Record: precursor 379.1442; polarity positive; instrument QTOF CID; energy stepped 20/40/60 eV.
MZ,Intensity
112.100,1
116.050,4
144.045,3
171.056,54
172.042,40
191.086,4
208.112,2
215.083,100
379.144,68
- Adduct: [M+H]+
- Candidate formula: C17H22N4O4S
- What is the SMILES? CS(=O)(=O)N1CCN(CCNC(=O)c2c[nH]c3ccccc3c2=O)CC1
- Identify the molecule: N-[2-(4-methanesulfonylpiperazin-1-yl)ethyl]-4-oxo-1,4-dihydroquinoline-3-carboxamide
